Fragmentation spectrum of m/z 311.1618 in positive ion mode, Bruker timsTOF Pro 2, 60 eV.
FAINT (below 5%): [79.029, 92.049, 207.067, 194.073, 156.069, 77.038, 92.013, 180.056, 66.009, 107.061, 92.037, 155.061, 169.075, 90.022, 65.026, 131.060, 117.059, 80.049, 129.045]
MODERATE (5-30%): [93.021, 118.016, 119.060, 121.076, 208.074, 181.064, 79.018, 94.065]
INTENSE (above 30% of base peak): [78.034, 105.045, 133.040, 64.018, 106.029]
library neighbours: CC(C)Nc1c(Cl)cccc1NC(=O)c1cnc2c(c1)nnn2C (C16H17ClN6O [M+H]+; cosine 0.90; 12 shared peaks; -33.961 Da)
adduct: [M+H]+
formula: C16H18N6O
diagnostic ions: 77.038 = phenyl
rdbe: 11
groups: amide, aniline nitrogen, benzene ring, pyridine
name: 3-methyl-N-[2-(propylamino)phenyl]-3H-[1,2,3]triazolo[4,5-b]pyridine-6-carboxamide
smiles: n1(C)nnc2cc(C(=O)Nc3ccccc3NCCC)cnc21
